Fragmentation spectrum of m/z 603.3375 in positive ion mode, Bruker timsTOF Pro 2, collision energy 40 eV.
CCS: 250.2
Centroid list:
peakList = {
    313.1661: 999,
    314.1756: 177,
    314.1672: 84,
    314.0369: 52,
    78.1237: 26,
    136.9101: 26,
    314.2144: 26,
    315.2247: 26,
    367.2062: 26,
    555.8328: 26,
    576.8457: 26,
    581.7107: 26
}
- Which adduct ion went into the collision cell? [2M+Na]+
- Suggest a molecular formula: C15H22N4O2
